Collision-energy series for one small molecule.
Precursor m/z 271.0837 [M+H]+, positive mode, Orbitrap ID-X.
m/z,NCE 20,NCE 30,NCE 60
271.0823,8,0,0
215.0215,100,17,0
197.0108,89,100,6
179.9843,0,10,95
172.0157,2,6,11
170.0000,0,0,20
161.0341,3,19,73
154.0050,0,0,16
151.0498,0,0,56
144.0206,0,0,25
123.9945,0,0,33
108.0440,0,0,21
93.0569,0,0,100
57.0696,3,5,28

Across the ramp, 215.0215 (C8H8ClN2O3+) is the base peak at the low end and 93.0569 (C6H7N+) at the high end.
1. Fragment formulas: 215.0215 C8H8ClN2O3+; 197.0108 C8H6ClN2O2+; 179.9843 C8H3ClNO2+; 172.0157 C7H7ClNO2+; 170.0000 C7H5ClNO2+; 161.0341 C8H5N2O2+; 154.0050 C7H5ClNO+; 151.0498 C7H7N2O2+
2. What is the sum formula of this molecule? C12H15ClN2O3
3. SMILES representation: CC(C)(C)NC(=O)Nc1cc(C(=O)O)ccc1Cl
4. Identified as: 3-[(tert-butylcarbamoyl)amino]-4-chlorobenzoic acid
